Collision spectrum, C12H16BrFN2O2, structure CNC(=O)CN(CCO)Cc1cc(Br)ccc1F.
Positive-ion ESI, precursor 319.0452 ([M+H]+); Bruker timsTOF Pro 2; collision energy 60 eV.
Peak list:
major [over 30%] | 107.0294 [C7H4F+]; 108.0373 [C7H5F+]; 186.9557 [C7H5BrF+]
CCS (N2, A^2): 160.9
